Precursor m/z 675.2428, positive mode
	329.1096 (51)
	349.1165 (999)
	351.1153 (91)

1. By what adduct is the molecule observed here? [2M+Na]+
2. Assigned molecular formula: C16H20F2N2OS
3. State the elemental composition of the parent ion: C32H40F4N4NaO2S2+
4. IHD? 7
5. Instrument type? Bruker timsTOF Pro 2
6. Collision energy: 20/40/60 eV combined
7. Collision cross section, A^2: 266.6
